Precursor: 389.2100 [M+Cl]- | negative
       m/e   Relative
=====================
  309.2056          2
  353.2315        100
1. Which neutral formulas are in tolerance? C20H34O5 (-0.1 ppm), C18H36F2O2S (+0.5 ppm), C21H38S2 (-2.5 ppm), C17H35FO6 (-3.3 ppm), C13H32ClFN8 (-4.7 ppm); 14 CHNOPSFCl formulas within 5 ppm
2. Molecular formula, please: C20H34O5
3. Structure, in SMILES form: CCCCCC(O)C=CC1C(O)CC(O)C1CC=CCCCC(=O)O
4. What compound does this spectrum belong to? (Z)-7-[(1R,3R,5S)-3,5-dihydroxy-2-[(E,3S)-3-hydroxyoct-1-enyl]cyclopentyl]hept-5-enoic acid
5. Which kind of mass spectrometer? Orbitrap ID-X
6. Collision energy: NCE 20%
